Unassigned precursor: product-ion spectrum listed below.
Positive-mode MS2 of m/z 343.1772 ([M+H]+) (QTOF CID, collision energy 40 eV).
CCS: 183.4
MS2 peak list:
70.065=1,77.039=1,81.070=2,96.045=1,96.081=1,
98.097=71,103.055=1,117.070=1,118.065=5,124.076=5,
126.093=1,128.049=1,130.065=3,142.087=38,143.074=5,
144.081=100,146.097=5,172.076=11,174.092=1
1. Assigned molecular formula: C18H22N4O3
2. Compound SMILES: C(C(=O)N1CCCC(C)(C(=O)O)C1)c1nnn(-c2ccccc2)c1C
